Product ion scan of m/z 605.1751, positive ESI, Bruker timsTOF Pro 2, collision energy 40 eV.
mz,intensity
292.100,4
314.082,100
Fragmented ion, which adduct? [2M+Na]+. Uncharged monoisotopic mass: 291.0929. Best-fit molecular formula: C15H17NO3S. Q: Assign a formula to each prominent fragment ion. 314.082 C15H17NNaO3S+.
